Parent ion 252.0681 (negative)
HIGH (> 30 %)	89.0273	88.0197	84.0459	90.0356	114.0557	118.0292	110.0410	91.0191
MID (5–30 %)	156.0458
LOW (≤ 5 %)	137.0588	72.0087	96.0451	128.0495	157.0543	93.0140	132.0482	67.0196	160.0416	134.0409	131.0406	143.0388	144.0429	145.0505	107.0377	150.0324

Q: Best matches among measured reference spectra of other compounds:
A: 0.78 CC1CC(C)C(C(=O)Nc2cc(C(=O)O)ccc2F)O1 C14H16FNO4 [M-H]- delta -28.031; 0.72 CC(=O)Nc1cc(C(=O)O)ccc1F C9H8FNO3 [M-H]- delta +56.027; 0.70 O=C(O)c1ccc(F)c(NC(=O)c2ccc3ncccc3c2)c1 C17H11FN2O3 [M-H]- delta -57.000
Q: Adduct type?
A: [M-H]-
Q: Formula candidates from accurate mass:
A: C12H12FNO4 (+1.3 ppm), C10H14F3NOS (+2.2 ppm), C8H17ClN3O2P (+2.7 ppm), C13H8FN5 (-3.9 ppm), C10H12ClN5O (+9.2 ppm); 20 CHNOPSFCl formulas within 10 ppm
Q: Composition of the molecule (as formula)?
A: C12H12FNO4
Q: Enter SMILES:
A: O=C(O)c1ccc(F)c(NC(=O)C2CCCO2)c1
Q: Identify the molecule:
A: 4-fluoro-3-[(2S)-oxolane-2-amido]benzoic acid
Q: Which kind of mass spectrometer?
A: Bruker timsTOF Pro 2
Q: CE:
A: 60 eV
Q: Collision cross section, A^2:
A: 161.8
